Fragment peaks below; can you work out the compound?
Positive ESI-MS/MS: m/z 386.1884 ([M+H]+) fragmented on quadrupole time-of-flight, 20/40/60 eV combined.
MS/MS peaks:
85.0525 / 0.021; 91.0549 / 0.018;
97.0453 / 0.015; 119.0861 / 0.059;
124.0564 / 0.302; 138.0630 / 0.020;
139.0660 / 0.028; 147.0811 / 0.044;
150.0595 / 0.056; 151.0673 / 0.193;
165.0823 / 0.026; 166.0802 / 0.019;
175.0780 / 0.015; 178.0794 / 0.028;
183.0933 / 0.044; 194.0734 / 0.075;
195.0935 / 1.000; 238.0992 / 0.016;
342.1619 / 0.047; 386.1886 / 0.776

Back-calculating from [M+H]+, 386.1884 - 1.0073 yields a neutral mass of 385.1811 Da.
There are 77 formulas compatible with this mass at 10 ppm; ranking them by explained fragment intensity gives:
C21H24FN3O3 +2.5 ppm, 96%
C16H25ClFN7O +4.7 ppm, 96%
C15H25FN7O2P +5.2 ppm, 96%
C14H24FN9OS +0.7 ppm, 94%
C18H25F2N3O4 -0.5 ppm, 93%
Equal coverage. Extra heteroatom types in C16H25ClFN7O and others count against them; C21H24FN3O3 stands (+2.5 ppm, RDBE 11).
Proposed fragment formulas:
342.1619 C19H21FN3O2+, loss of C2H4O
195.0935 C10H12FN2O+, loss of C11H13NO2
194.0734 C9H9FN3O+, loss of C12H16O2
183.0933 C9H12FN2O+, loss of C12H13NO2
151.0673 C8H8FN2+, loss of C13H17NO3
150.0595 C8H7FN2+, loss of C13H18NO3
Fragment-to-structure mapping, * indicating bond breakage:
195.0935 *Cc1cnc(N2CCOCC2)c(F)c1
183.0933 *c1cnc(N2CCOCC2)c(F)c1
Confirmed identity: N-{[5-fluoro-6-(morpholin-4-yl)pyridin-3-yl]methyl}-5,6-dimethyl-2,3-dihydro-1-benzofuran-2-carboxamide, C21H24FN3O3, Cc1cc2c(cc1C)OC(C(=O)NCc1cnc(N3CCOCC3)c(F)c1)C2
